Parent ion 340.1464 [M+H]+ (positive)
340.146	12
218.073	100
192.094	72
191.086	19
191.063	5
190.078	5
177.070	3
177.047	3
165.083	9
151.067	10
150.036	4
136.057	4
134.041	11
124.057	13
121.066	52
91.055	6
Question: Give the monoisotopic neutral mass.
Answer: 339.1383
Question: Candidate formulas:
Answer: C19H18FN3O2 (+2.4 ppm), C14H19ClFN7 (+4.9 ppm), C12H23FN3O5P (+9.4 ppm); 51 CHNOPSFCl formulas within 10 ppm
Question: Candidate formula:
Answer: C19H18FN3O2
Question: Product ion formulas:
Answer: 218.073 C11H9FN3O+; 192.094 C10H11FN3+; 190.078 C10H9FN3+
Question: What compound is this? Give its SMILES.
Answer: COc1cccc(CC(=O)Nc2c(-c3ccc(F)cc3)ncn2C)c1
Question: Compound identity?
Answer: N-[4-(4-fluorophenyl)-1-methyl-1H-imidazol-5-yl]-2-(3-methoxyphenyl)acetamide
Question: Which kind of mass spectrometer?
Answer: Bruker timsTOF Pro 2
Question: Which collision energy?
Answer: 40 eV
Question: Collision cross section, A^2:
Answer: 177.3
